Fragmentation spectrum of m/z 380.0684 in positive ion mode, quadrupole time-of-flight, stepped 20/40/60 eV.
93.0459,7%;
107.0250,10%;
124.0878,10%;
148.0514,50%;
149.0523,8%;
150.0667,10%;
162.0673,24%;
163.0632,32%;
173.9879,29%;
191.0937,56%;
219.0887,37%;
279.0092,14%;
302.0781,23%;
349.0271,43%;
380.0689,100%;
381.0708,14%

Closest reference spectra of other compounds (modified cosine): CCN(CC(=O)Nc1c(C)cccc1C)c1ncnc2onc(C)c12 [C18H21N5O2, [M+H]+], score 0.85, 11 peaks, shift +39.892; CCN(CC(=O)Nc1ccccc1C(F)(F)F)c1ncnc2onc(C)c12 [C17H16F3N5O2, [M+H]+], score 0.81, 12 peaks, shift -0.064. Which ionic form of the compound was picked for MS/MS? [M+H]+. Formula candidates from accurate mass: C13H15ClF5NO4 (+0.4 ppm), C16H15Cl2N5O2 (+2.2 ppm), C19H13N3O4S (-4.1 ppm), C17H9F4N3O3 (+8.2 ppm), C15H6FN9O3 (+8.9 ppm); 158 CHNOPSFCl formulas within 10 ppm. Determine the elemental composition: C16H15Cl2N5O2. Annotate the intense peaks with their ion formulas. 349.0271 C15H11Cl2N4O2+, 173.9879 C7H6Cl2N+, 148.0514 C7H6N3O+. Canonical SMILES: c1(C)noc2ncnc(N(CC)CC(=O)Nc3c(Cl)cccc3Cl)c12.
